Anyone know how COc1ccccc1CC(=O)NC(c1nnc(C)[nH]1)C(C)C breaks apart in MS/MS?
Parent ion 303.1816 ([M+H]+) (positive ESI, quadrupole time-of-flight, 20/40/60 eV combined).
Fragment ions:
m/z: 84.056 Int.: 0.02, m/z: 91.055 Int.: 0.30, m/z: 93.070 Int.: 0.02, m/z: 96.056 Int.: 0.08, m/z: 97.064 Int.: 0.04, m/z: 110.072 Int.: 0.05, m/z: 121.065 Int.: 0.25, m/z: 123.079 Int.: 0.03, m/z: 138.103 Int.: 1.00, m/z: 155.130 Int.: 0.36, m/z: 303.183 Int.: 0.20
